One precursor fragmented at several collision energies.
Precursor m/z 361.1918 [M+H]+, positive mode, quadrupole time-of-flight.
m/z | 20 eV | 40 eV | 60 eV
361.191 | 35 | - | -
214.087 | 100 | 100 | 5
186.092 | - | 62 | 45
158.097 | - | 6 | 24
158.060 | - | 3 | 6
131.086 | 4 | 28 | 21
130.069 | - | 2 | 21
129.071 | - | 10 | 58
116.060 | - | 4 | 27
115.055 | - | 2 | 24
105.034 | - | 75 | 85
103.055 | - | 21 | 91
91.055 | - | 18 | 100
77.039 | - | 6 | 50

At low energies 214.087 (C13H12NO2+) dominates the spectrum; 91.055 (C7H7+) does so at high energies.
Question: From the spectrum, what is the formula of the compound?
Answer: C23H24N2O2
Question: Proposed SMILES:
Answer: O=C(CCCc1ncc(-c2ccccc2)o1)NCC1(c2ccccc2)CC1
